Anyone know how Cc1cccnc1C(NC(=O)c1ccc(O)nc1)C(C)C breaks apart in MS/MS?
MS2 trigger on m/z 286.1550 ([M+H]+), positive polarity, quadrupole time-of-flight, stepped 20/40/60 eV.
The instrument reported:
# TALL (30-100%)
148.113 [C10H14N+], 286.155 [C16H20N3O2+]
# MEDIUM (5-30%)
106.066 [C7H8N+], 107.074 [C7H9N+], 118.066, 122.025 [C6H4NO2+], 132.082 [C9H10N+], 165.140 [C10H17N2+]
Collision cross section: 168.3
